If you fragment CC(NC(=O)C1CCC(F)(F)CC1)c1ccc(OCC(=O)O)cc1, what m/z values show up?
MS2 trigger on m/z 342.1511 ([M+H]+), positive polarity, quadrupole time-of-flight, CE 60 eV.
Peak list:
**Tall [over 30%]** 103.0549	121.0662	133.0644 [C9H9O+]
**Medium [5 to 30%]** 77.0386 [C6H5+]	93.0705	102.0459 [C8H6+]	105.0730
